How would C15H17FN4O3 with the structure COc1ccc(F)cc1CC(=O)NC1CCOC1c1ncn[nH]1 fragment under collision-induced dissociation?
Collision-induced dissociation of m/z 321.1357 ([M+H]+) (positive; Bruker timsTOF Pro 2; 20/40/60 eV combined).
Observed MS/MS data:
- High: 109.045,137.083,139.056,155.093,321.136
- Mid: 83.030,110.072,125.083,138.071
- Low: 111.061,120.056,303.126
